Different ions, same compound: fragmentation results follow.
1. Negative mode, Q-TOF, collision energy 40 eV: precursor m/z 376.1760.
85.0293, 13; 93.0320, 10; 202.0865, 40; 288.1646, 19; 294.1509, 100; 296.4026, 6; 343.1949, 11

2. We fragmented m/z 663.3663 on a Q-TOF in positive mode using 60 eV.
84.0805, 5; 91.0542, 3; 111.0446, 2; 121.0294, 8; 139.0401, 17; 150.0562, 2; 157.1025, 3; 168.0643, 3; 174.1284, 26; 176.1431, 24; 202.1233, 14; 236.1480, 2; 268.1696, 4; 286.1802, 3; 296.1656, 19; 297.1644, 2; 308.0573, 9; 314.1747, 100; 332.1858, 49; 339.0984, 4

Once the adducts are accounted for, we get 331.1778 from 376.1760 as [M+HCOO]-, 331.1795 from 663.3663 as [2M+H]+.
Question: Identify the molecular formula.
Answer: C19H25NO4
Question: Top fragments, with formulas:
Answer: from the [2M+H]+ precursor, 332.1858 C19H26NO4+, 314.1747 C19H24NO3+, 296.1656 C19H22NO2+, 176.1431 C12H18N+, 174.1284 C12H16N+
Question: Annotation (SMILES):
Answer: O=C(C1=CC(O)C(O)C(O)C1)N1CCCCC1Cc1ccccc1
